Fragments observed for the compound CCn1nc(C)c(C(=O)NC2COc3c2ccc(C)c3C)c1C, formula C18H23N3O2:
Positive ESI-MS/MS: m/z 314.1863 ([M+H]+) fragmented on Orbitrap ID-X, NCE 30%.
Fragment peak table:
strong (above 30% of base peak): 168.113 [C8H14N3O+]	125.107 [C7H13N2+]
medium (5-30%): 151.087 [C8H11N2O+]	147.080 [C10H11O+]
weak (below 5%): 97.076 [C5H9N2+]	314.187 [C18H24N3O2+]
